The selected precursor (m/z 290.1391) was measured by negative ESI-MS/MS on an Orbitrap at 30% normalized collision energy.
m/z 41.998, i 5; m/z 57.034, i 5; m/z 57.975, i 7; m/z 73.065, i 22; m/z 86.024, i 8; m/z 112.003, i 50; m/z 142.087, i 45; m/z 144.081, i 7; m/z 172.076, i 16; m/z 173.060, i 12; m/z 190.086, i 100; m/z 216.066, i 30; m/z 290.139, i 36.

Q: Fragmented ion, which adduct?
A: [M-H]-
Q: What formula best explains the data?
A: C16H21NO4
Q: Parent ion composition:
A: C16H20NO4-
Q: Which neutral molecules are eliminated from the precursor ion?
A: C5H8O2 (a Boc group, as isobutene + CO2) to 190.086
Q: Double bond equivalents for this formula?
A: 7
Q: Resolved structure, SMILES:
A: CC(C)(C)OC(=O)N1CC(c2ccccc2)CC1C(=O)O
